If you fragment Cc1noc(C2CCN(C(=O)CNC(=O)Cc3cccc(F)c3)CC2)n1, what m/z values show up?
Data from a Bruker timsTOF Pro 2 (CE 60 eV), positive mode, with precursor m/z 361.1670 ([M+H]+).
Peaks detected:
strong (>30%): 84.081 [C5H10N+] 109.045 [C7H6F+]
medium (5-30%): 82.065 [C5H8N+] 83.029 94.065 [C6H8N+] 112.076 [C6H10NO+] 168.113 [C8H14N3O+]
weak (<5%): 68.049 [C4H6N+] 77.039 [C6H5+] 80.049 [C5H6N+] 93.057 110.085 [C6H10N2+] 151.112 166.098
CCS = 187.0
